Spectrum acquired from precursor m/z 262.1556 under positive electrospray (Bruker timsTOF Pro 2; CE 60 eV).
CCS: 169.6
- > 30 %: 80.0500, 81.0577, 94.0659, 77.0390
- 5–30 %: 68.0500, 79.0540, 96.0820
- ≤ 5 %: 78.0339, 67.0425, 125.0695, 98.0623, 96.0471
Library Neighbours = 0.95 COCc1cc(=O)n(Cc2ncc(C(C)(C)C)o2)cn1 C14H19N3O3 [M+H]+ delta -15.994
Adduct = [M+H]+
Candidate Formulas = C7H19N9S (-0.3 ppm), C11H20FN3O3 (-2.1 ppm), C14H19N3O2 (+2.3 ppm), C13H24ClNO2 (-4.7 ppm), C7H16FN9O (+8.2 ppm); 8 CHNOPSFCl formulas within 10 ppm
Formula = C14H19N3O2
Precursor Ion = C14H20N3O2+
Groups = pyrimidine
Smiles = CCc1cc(=O)n(Cc2ncc(C(C)(C)C)o2)cn1
